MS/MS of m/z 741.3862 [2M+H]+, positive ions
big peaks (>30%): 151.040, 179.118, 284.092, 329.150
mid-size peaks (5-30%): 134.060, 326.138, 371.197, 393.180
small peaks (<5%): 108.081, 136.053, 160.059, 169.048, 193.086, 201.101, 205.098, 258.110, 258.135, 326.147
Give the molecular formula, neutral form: C21H26N2O4. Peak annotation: 329.150 C18H21N2O4+; 284.092 C16H14NO4+; 179.118 C10H15N2O+; 151.040 C8H7O3+; 134.060 C8H8NO+. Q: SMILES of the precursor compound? CCNC(=O)c1ccc(C)c(NC(=O)c2ccc(OC)cc2OC(C)C)c1. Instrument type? Bruker timsTOF Pro 2. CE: 60 eV. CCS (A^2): 266.9.
